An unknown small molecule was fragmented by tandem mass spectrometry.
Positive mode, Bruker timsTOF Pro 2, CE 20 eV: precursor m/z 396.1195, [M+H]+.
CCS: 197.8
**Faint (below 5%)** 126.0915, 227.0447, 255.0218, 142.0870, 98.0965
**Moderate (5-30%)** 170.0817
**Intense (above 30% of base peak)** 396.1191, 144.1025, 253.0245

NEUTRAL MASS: 395.1115
FORMULA: C18H19F2N3O3S
RDBE: 10
GROUPS: carboxylic acid, urea, benzene ring, piperidine, thiazole, aryl fluoride
SMILES: CC1CN(C(=O)Nc2ncc(Cc3ccc(F)c(F)c3)s2)CCC1C(=O)O
